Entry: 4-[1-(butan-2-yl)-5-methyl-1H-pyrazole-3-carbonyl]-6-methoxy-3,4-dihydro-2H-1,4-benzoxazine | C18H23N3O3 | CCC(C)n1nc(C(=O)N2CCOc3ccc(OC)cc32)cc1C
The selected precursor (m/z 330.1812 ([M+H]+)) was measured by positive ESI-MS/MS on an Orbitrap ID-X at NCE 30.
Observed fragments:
      Mass       Int. assignment
   109.039         38   C5H5N2O+
   127.050         17
   165.102         70  C9H13N2O+
   183.113        100
